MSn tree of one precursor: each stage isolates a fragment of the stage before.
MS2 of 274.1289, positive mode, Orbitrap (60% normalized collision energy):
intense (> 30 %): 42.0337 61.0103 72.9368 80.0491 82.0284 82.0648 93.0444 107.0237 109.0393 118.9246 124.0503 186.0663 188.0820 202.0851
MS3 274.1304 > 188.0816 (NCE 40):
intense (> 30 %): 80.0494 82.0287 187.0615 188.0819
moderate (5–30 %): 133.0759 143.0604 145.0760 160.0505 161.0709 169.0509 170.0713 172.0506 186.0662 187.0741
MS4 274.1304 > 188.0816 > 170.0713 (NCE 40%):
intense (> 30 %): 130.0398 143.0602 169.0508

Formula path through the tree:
C13H16N5O2+ -(C3H6N2O)-> C10H10N3O+ -(H2O)-> C10H8N3+
Which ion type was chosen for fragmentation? [M+H]+. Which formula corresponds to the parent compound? C13H15N5O2. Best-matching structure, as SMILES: Cc1noc2ncnc(N3CCC4(CNC(=O)C4)C3)c12.
